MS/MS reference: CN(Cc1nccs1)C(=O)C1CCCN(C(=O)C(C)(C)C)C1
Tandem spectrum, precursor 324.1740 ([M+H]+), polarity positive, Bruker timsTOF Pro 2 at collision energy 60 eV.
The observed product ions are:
low [below 5%]: [168.1386 [C10H18NO+], 82.0663 [C5H8N+]]
mid [5-30%]: [129.0495 [C5H9N2S+], 112.0766 [C6H10NO+], 110.0609 [C6H8NO+], 98.0066 [C4H4NS+]]
high [above 30% of base peak]: [86.0070 [C3H4NS+], 84.0818 [C5H10N+]]
